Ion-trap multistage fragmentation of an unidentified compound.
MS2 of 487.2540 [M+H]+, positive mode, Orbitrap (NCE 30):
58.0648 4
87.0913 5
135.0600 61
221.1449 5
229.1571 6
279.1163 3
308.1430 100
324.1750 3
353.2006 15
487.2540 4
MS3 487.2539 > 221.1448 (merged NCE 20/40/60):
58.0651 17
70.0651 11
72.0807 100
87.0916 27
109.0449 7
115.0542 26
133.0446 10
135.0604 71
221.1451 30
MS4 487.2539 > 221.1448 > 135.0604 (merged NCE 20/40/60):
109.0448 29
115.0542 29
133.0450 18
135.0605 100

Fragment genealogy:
C26H36FN4O2S+ -(C13H18N2O2S)-> C13H18FN2+ -(C4H10N2)-> C9H8F+
Formula: C26H35FN4O2S
Smiles: CN(C)C1CN(C2CCc3cccc(F)c32)CC1c1ccc(N2CCN(S(C)(=O)=O)CC2)cc1
